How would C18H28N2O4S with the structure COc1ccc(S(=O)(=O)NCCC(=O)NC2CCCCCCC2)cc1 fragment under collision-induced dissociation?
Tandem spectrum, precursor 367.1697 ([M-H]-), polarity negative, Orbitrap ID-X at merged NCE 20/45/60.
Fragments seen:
mass | rel. int. | annotation
----- | ----- | -----
367.1694 | 100.0 | C18H27N2O4S-
186.0227 | 27.2 | C7H8NO3S-
171.0125 | 4.4 | C7H7O3S-
170.9990 | 7.4 | C6H5NO3S-
168.1391 | 20.9 | C10H18NO-
107.0373 | 7.3 | C6H5NO-
58.0294 | 31.1 | C2H4NO-
41.9981 | 6.8 | CNO-
